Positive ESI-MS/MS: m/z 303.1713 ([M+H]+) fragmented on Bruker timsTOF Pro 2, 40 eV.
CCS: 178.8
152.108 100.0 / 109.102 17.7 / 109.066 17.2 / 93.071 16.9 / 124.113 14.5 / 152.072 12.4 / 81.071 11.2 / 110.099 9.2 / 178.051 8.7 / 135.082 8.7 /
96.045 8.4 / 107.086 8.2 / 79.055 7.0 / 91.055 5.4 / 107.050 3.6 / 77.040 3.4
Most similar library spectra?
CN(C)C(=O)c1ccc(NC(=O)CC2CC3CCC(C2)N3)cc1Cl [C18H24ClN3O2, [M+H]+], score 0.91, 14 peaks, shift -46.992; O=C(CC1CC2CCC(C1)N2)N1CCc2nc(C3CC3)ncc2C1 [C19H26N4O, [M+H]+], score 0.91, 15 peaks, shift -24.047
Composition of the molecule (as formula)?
C17H22N2O3
Label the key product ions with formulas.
152.108 C9H14NO+, 124.113 C8H14N+, 109.102 C8H13+, 109.066 C7H9O+, 93.071 C7H9+
Which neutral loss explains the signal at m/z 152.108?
C8H9NO2
Which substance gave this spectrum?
2-{8-azabicyclo[3.2.1]octan-3-yl}-N-(2,3-dihydro-1,4-benzodioxin-5-yl)acetamide
Enter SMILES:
O=C(CC1CC2CCC(C1)N2)Nc1cccc2c1OCCO2
